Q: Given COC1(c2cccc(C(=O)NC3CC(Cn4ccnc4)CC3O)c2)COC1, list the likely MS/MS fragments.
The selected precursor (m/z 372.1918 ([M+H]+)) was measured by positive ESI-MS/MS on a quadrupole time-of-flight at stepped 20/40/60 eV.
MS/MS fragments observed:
[79.055,3] [C6H7+] [103.055,4] [C8H7+] [105.071,3] [C8H9+] [118.042,4] [133.066,10] [C9H9O+] [159.045,6] [C10H7O2+] [161.061,34] [C10H9O2+] [191.071,27] [C11H11O3+] [304.155,9] [C17H22NO4+] [340.167,4] [C19H22N3O3+] [342.183,3] [C19H24N3O3+] [372.194,100] [C20H26N3O4+]
